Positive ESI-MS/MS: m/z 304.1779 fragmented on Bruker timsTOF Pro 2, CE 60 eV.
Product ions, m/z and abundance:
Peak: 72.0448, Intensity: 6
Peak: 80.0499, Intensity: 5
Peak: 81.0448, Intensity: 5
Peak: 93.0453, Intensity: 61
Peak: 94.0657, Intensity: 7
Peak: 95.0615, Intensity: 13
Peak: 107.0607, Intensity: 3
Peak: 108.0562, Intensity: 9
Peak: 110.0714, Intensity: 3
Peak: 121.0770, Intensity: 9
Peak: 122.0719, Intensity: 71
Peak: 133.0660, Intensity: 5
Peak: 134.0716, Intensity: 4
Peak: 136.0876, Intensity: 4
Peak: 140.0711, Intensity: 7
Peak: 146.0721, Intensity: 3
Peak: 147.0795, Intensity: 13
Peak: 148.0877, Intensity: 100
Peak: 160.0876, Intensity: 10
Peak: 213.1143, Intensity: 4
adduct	[M+H]+
precursor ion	C15H22N5O2+
fragments	160.0876 C9H10N3+; 148.0877 C8H10N3+; 122.0719 C6H8N3+; 95.0615 C5H7N2+; 93.0453 C5H5N2+
formula	C15H21N5O2
rdbe	8
groups	amide, lactam, aniline nitrogen, pyrimidine
name	N,N-dimethyl-1-[1-(5-methylpyrimidin-2-yl)azetidin-3-yl]-5-oxopyrrolidine-3-carboxamide
smiles	Cc1cnc(N2CC(N3CC(C(=O)N(C)C)CC3=O)C2)nc1
